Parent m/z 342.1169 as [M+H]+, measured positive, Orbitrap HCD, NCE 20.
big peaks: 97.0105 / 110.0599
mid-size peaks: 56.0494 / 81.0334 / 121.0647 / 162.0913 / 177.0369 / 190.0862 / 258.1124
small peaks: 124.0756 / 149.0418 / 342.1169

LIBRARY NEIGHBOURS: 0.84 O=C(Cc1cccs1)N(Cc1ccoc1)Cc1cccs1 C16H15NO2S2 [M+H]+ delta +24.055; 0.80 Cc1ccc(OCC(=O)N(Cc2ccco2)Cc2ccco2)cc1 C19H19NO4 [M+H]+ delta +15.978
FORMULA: C19H19NO3S
FRAGMENTS: 177.0369 C10H9OS+; 162.0913 C10H12NO+; 121.0647 C8H9O+; 110.0599 C6H8NO+; 97.0105 C5H5S+
RDBE: 11
SMILES: CC(Oc1ccccc1)C(=O)N(Cc1ccoc1)Cc1cccs1
